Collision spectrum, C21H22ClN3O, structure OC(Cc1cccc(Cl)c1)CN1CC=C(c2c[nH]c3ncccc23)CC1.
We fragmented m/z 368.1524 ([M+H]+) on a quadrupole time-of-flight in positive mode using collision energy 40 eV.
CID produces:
│ Product m/z │ Rel. Int. │ assignment │
│ 116.0622 │ 4 │ C9H8+ │
│ 119.0594 │ 5 │ C7H7N2+ │
│ 125.0167 │ 7 │ C7H6Cl+ │
│ 130.0658 │ 2 │ C9H8N+ │
│ 139.0322 │ 2 │ C8H8Cl+ │
│ 142.0644 │ 2 │ C10H8N+ │
│ 144.0797 │ 4 │ C10H10N+ │
│ 151.0334 │ 10 │ C9H8Cl+ │
│ 154.0666 │ 2 │ C11H8N+ │
│ 156.0684 │ 15 │ C10H8N2+ │
│ 171.0924 │ 100 │ C11H11N2+ │
│ 180.0594 │ 3 │ C10H11ClN+ │
│ 182.0820 │ 2 │  │
│ 198.0697 │ 7 │ C10H13ClNO+ │
Collision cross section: 192.9
